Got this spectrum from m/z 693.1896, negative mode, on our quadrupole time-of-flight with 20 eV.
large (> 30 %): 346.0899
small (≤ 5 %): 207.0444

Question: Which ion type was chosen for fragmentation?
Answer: [2M-H]-
Question: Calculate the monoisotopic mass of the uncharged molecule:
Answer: 347.0973
Question: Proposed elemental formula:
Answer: C13H21N3O4S2
Question: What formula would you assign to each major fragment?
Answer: 346.0899 C13H20N3O4S2-
Question: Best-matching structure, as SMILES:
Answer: CCc1cnc(CCNS(=O)(=O)N2CCC(C(=O)O)CC2)s1
